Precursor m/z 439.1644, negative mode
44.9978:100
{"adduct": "[M+HCOO]-", "neutral_mass": "394.1659", "formula": "C20H27ClN2O4", "precursor_ion": "C21H28ClN2O6-", "smiles": "c1ccc(Cl)cc1C(O)(CC)C(=O)N1CCC(C(=O)N2CCOCC2)CC1", "instrument": "Orbitrap ID-X", "collision_energy": "merged NCE 15/20/60"}
